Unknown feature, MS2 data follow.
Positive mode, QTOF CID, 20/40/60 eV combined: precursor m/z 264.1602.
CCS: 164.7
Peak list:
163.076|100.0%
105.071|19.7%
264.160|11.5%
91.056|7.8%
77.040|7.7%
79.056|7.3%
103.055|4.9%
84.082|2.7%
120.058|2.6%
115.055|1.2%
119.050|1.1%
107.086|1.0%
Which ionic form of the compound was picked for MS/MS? [M+H]+
Formula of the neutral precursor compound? C15H21NO3
Structural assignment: COc1c(C)cc(C(=O)N2CCCC2CO)cc1C
